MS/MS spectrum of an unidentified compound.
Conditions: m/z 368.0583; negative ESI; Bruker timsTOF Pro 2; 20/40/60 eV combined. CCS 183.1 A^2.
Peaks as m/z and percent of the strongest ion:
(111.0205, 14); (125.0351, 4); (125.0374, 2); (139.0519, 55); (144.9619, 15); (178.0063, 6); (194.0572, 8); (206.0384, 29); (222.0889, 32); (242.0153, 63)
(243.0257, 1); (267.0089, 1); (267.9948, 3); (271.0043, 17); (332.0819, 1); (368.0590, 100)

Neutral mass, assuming [M-H]-: 368.0583 + 1.0073 = 369.0656 Da.
142 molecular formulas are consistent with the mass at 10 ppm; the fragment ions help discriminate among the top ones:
C12H12FN7O4S +0.1 ppm, 99%
C12H18ClFN3O5P -0.2 ppm, 100%
C9H17Cl2N9OS +0.5 ppm, 100%
C13H16N5O4PS -1.3 ppm, 99%
C16H17Cl2N3O3 +2.4 ppm, 99%
Coverage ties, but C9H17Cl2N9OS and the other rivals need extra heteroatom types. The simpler C16H17Cl2N3O3 is right (+2.4 ppm; RDBE 9).
Can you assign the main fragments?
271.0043 C11H9Cl2N2O2-, loss of C5H7NO
242.0153 C11H10Cl2NO-, loss of C5H6N2O2
222.0889 C10H12N3O3-, loss of C6H4Cl2
206.0384 C11H9ClNO-, loss of C5H7ClN2O2
144.9619 C6H3Cl2-, loss of C10H13N3O3
139.0519 C6H7N2O2-, loss of C10H9Cl2NO
111.0205 C4H3N2O2-, loss of C12H13Cl2NO
Bond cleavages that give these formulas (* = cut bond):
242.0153 *C1CCCN1C(=O)c1cc(Cl)cc(Cl)c1
222.0889 *C(=O)N1CCCC1C(=O)NC1CNC(=O)C1
144.9619 *c1cc(Cl)cc(Cl)c1
Confirmed: O=C1CC(NC(=O)C2CCCN2C(=O)c2cc(Cl)cc(Cl)c2)CN1 (C16H17Cl2N3O3).
